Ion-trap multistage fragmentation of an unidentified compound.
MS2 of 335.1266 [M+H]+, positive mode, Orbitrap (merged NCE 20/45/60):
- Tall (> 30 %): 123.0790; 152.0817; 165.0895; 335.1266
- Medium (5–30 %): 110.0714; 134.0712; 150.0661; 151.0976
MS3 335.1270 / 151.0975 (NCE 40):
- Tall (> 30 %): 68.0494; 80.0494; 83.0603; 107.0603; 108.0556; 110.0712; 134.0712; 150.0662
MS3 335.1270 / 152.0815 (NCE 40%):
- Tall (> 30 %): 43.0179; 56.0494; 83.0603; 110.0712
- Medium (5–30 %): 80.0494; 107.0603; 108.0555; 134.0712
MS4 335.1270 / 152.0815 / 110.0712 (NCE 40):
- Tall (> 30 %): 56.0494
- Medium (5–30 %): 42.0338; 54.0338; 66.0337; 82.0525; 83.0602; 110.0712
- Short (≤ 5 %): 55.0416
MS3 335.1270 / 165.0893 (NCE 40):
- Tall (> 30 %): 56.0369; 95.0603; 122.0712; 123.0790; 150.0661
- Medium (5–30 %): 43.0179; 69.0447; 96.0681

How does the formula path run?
C16H20ClN4O2+, minus C9H9ClO2 gives C7H11N4+
C16H20ClN4O2+, minus C9H10ClNO gives C7H10N3O+, minus C2H2O gives C5H8N3+
FORMULA	C16H19ClN4O2
SMILES	Cc1cc(Cl)ccc1OCC(=O)Nc1cn[nH]c1C1CCNC1
